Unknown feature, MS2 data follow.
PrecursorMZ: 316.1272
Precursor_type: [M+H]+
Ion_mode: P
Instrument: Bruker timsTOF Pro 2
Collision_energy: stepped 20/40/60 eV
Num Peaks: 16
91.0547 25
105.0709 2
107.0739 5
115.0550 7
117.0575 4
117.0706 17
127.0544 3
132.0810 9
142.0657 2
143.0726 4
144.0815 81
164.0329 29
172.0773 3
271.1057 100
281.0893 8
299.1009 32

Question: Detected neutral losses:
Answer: H3N (ammonia) to 299.1009, CH3NO (formamide (or NH3 + CO)) to 271.1057
Question: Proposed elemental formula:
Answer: C14H16F3N3O2
Question: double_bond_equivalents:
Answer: 7
Question: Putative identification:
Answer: 2-methyl-6-{[2-oxo-1-(2,2,2-trifluoroethyl)pyrrolidin-3-yl]amino}benzamide
Question: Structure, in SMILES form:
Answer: N1(CC(F)(F)F)CCC(Nc2cccc(C)c2C(N)=O)C1=O
